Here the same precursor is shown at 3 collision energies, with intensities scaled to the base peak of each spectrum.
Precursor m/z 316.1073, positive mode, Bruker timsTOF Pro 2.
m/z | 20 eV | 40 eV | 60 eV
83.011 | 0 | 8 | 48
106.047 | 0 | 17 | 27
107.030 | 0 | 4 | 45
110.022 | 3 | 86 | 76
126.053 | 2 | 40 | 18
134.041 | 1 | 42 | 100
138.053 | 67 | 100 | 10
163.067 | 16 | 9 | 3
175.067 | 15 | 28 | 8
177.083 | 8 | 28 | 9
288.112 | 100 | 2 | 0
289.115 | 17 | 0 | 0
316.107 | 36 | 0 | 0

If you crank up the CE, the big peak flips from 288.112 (C13H14F4N3+) to 134.041 (C8H5FN+).
So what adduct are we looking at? [M+H]+. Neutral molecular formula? C14H13F4N3O. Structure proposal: N#Cc1ccc(F)cc1CN1CCN(CC(F)(F)F)C(=O)C1.
